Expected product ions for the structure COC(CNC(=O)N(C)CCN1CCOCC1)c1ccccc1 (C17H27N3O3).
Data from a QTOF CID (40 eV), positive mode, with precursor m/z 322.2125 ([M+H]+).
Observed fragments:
- [114.0922,43] <C6H12NO+>
- [128.0503,15] <C9H6N+>
- [145.1341,4] <C7H17N2O+>
- [146.0605,6] <C9H8NO+>
- [171.1129,3] <C8H15N2O2+>
- [203.1184,100] <C12H15N2O+>
Ion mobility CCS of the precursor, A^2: 173.6
